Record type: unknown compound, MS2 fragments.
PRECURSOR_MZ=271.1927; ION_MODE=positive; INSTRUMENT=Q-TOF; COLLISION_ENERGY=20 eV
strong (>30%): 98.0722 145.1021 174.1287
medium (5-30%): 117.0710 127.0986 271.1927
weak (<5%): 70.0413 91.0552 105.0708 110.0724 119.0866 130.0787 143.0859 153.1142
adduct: [M+H]+
neutral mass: 270.1844
precursor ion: C16H23N4+
fragments: 174.1287 C12H16N+; 145.1021 C11H13+; 127.0986 C5H11N4+; 117.0710 C9H9+; 98.0722 C4H8N3+
formula: C16H22N4
rdbe: 8
smiles: CCn1ncnc1CNC1CC(C)(c2ccccc2)C1
